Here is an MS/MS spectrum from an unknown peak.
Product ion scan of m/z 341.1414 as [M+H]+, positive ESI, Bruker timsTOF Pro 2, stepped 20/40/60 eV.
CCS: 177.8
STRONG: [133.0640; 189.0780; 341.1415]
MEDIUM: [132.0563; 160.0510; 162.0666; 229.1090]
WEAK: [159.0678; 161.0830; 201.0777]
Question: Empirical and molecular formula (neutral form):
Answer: C18H17FN4O2
Question: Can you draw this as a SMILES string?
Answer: Cn1cnc2cc(C(=O)N3CCC(Oc4ccc(F)cc4)C3)cnc21
Question: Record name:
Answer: 3-(4-fluorophenoxy)-1-{3-methyl-3H-imidazo[4,5-b]pyridine-6-carbonyl}pyrrolidine
